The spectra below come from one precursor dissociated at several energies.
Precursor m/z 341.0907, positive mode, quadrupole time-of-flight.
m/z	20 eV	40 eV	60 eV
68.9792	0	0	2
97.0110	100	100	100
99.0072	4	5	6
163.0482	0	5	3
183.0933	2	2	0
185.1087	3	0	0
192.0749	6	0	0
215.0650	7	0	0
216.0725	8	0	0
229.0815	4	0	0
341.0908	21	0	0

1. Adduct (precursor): [M+H]+
2. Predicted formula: C14H17FN4OS2
3. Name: N-{[(2S,4S)-4-fluoro-1-[(thiophen-2-yl)methyl]pyrrolidin-2-yl]methyl}-N-methyl-1,2,3-thiadiazole-5-carboxamide
4. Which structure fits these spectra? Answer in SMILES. CN(CC1CC(F)CN1Cc1cccs1)C(=O)c1cnns1
